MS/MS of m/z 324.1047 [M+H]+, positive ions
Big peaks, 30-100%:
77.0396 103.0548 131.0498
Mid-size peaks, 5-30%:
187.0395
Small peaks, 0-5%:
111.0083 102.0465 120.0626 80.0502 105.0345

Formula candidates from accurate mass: C16H15F2NO4 (+1.6 ppm), C10H17N3O9 (+2.9 ppm), C8H19F2N3O6S (+3.6 ppm); 60 CHNOPSFCl formulas within 10 ppm. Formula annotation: C16H15F2NO4. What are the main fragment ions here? 187.0395 C11H7O3+; 131.0498 C6H8FO2+; 103.0548 C5H8FO+. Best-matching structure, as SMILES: O=C(c1ccc(Oc2ccccc2)o1)N1CC(F)(F)CC1CO. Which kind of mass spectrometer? Bruker timsTOF Pro 2. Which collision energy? 60 eV. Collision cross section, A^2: 171.3.
